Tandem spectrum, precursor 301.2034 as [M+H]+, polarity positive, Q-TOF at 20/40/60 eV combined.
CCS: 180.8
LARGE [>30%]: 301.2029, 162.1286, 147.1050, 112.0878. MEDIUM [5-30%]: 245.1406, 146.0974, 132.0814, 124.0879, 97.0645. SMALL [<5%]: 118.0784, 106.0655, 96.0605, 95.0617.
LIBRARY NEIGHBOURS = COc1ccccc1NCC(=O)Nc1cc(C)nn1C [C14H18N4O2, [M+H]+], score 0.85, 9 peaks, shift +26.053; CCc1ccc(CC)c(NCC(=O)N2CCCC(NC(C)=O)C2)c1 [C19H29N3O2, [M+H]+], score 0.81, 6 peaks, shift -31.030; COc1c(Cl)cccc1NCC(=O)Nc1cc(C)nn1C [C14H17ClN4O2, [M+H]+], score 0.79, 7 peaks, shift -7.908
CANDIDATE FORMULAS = C17H24N4O (+3.7 ppm), C17H32S2 (+5.3 ppm), C12H24F4N4 (+8.0 ppm), C10H21FN10 (+8.8 ppm); 11 CHNOPSFCl formulas within 10 ppm
FORMULA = C17H24N4O
SMILES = Cc1cc(NC(=O)CNc2ccc(C(C)(C)C)cc2)n(C)n1
